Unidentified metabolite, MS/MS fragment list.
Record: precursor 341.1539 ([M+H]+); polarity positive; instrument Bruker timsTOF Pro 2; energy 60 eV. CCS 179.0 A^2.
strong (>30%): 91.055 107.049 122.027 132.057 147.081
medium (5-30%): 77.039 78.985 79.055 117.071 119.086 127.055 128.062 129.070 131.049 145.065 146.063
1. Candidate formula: C16H24N2O4S
2. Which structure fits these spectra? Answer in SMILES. CCOc1ccc(C2CCCN2C(=O)CN(C)S(C)(=O)=O)cc1
